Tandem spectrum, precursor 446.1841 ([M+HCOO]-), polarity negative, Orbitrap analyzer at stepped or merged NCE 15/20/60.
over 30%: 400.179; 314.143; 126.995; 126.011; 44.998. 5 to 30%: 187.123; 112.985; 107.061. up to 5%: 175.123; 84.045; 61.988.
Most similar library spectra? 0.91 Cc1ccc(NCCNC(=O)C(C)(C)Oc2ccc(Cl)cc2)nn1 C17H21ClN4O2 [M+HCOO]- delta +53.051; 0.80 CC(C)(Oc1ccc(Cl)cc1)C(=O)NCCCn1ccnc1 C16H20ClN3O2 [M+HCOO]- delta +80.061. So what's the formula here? C22H28ClN3O2. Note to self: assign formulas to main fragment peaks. 400.179 C22H27ClN3O2-, 314.143 C18H21ClN3-, 187.123 C12H15N2-, 175.123 C11H15N2-, 126.995 C6H4ClO-, 107.061 C6H7N2-. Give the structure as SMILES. Cc1cc(N2CCC(CNC(=O)C(C)(C)Oc3ccc(Cl)cc3)CC2)ccn1.
